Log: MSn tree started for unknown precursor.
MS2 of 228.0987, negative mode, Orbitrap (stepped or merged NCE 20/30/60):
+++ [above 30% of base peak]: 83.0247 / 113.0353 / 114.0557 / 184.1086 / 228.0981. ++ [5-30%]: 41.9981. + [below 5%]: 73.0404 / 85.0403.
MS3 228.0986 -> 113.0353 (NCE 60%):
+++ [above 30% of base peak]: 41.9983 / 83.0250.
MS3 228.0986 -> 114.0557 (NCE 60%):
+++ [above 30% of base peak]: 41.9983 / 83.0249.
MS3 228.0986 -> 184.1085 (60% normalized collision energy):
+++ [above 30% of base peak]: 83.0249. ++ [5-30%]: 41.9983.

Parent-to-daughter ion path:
C9H14N3O4- -(C5H9NO2)-> C4H5N2O2-
C9H14N3O4- -(C4H6N2O2)-> C5H8NO2-
C9H14N3O4- -(CO2)-> C8H14N3O2-
1. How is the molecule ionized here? [M-H]-
2. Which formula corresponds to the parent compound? C9H15N3O4
3. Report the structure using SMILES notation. NCC(=O)NCC(=O)N1CCCC1C(=O)O
4. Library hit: H-Gly-Gly-Pro-OH
